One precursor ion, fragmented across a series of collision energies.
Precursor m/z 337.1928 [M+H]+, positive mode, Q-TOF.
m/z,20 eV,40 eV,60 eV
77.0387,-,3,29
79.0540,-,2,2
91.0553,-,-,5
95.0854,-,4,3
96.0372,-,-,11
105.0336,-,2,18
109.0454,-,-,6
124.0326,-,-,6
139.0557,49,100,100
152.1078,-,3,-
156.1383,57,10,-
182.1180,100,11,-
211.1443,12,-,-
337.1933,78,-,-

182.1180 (C10H16NO2+) is most intense at low collision energy but is overtaken by 139.0557 (C8H8FO+) at high collision energy.
- What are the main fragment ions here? 211.1443 C11H19N2O2+, 182.1180 C10H16NO2+, 156.1383 C9H18NO+, 139.0557 C8H8FO+, 105.0336 C7H5O+, 96.0372 C6H5F+, 77.0387 C6H5+
- Which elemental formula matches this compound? C18H25FN2O3
- Structure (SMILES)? COc1ccc(CNC(=O)N2CCC(C3CCOCC3)C2)cc1F
- Compound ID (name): N-[(3-fluoro-4-methoxyphenyl)methyl]-3-(oxan-4-yl)pyrrolidine-1-carboxamide
